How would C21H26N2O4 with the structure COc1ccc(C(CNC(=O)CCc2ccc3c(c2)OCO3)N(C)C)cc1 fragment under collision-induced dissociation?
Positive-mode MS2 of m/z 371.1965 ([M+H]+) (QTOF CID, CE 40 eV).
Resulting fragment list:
# m/z (Th),Relative (%),label
150.092,100,C9H12NO+
135.044,57,C8H7O2+
118.066,12,C8H8N+
121.066,9,C8H9O+
